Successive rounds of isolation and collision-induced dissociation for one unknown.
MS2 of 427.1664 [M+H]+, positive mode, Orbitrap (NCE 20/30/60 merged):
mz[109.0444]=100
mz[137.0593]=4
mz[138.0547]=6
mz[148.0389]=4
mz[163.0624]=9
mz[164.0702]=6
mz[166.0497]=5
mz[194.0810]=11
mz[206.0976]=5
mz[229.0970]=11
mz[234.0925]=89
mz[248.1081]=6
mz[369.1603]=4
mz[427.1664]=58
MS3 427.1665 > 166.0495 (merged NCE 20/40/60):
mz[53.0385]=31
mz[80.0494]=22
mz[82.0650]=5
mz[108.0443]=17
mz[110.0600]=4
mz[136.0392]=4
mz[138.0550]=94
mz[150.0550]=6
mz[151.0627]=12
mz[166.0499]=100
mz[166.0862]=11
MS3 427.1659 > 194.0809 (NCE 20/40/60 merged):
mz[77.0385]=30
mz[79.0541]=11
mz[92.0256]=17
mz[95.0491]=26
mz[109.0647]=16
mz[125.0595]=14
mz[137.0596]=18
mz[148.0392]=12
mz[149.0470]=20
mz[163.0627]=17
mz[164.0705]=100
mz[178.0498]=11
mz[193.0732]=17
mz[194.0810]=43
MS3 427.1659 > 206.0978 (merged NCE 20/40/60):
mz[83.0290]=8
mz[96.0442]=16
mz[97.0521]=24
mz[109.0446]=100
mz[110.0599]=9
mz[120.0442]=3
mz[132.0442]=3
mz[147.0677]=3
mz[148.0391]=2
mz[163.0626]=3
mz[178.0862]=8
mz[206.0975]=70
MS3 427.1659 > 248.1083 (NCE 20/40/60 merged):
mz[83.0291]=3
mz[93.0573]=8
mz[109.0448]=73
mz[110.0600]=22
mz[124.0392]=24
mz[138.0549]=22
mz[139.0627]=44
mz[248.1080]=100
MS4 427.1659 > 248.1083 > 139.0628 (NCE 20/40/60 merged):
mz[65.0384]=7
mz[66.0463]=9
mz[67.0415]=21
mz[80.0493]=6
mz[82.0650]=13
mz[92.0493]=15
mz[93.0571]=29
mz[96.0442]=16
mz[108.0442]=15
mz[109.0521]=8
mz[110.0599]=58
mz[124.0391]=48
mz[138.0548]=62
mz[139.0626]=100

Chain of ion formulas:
C23H24FN2O5+ -(C15H16FNO2)-> C8H8NO3+
C23H24FN2O5+ -(C13H12FNO2)-> C10H12NO3+
C23H24FN2O5+ -(C11H11NO4)-> C12H13FNO+
C23H24FN2O5+ -(C9H9NO3)-> C14H15FNO2+ -(C7H6F)-> C7H9NO2+
Q: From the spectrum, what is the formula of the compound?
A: C23H23FN2O5
Q: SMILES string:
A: COc1ccc(NC(=O)Cn2cc(OCc3ccccc3F)c(=O)cc2C)c(OC)c1
